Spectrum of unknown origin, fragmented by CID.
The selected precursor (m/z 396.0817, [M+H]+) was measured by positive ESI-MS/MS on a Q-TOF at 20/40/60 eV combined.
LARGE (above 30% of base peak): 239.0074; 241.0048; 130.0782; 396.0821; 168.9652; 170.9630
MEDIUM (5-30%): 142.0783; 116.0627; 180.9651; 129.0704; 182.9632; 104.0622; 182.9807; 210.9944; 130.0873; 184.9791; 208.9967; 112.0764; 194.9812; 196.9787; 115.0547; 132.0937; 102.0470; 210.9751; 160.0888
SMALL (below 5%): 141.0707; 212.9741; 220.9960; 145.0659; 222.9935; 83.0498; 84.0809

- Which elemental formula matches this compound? C18H22BrNO4
- Candidate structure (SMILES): O=C(O)C1CCN(C(=O)C2(c3ccc(Br)cc3)CCOCC2)CC1
